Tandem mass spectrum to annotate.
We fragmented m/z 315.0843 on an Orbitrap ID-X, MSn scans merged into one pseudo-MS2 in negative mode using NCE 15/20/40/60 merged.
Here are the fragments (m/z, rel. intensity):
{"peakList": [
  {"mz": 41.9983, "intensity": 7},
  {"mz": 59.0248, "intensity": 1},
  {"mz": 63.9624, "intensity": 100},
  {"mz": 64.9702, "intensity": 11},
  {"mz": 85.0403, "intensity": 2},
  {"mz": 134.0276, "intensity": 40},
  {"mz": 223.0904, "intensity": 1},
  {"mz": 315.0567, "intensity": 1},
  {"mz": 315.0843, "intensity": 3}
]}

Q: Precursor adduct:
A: [M-H]-
Q: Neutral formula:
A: C13H20N2O3S2
Q: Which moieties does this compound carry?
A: sulfone; urea; thiophene
Q: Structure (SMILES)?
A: Cc1ccc(CC(C)NC(=O)N2CCS(=O)(=O)CC2)s1
